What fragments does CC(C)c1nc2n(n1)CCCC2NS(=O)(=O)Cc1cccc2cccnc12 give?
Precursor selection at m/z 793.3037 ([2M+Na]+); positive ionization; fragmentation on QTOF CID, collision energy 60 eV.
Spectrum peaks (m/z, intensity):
# Tall [30-100%]
249.0786 / 408.1462
# Medium [5-30%]
142.0659 / 182.0578
# Short [0-5%]
180.0422 / 250.0756
